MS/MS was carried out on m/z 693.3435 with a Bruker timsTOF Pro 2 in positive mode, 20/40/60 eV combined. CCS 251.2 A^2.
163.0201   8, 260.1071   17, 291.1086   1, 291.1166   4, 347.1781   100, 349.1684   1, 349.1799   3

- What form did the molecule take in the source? [2M+H]+
- What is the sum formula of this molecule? C19H23FN2O3
- Identify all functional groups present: amide; tertiary amine; benzene ring; morpholine; pyrrolidine; furan; aryl fluoride
- Report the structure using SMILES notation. CCC1CN(C(=O)c2cc3cccc(F)c3o2)CC1N1CCOCC1
